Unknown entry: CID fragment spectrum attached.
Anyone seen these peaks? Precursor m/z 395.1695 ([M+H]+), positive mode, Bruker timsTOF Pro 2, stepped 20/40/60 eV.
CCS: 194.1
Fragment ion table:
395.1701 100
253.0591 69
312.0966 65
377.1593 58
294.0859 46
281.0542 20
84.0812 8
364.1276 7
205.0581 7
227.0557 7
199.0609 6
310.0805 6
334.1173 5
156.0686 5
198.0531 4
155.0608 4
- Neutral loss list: H2O (water) to 377.1593, CH5N (methylamine) to 364.1276
- Neutral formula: C19H21F3N4O2
- Resolved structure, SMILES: Cc1cc(=O)c(C(=O)N(C)C2CCNCC2)nn1-c1cccc(C(F)(F)F)c1
